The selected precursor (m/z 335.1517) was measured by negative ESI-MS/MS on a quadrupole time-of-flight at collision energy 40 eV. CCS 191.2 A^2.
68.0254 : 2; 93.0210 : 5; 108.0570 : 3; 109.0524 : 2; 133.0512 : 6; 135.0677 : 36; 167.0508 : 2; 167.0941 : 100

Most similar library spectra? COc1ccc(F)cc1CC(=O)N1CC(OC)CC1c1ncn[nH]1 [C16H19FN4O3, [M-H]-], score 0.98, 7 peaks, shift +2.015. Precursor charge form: [M-H]-. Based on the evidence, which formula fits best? C19H20N4O2. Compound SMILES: COC1CC(c2ncn[nH]2)N(C(=O)Cc2cccc3ccccc23)C1.
